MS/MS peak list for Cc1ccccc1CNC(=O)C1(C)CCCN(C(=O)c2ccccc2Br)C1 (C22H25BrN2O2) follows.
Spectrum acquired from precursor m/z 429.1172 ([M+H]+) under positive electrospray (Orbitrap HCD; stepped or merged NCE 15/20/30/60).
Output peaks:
+++ (> 30 %) | 182.9437 [C7H4BrO+],105.0696 [C8H9+],429.1166 [C22H26BrN2O2+]
++ (5–30 %) | 280.0332 [C13H15BrNO+],308.0281 [C14H15BrNO2+],325.0543 [C14H18BrN2O2+]
+ (≤ 5 %) | 79.0539 [C6H7+],94.0410 [C6H6O+],103.0539 [C8H7+],411.1059 [C22H24BrN2O+]
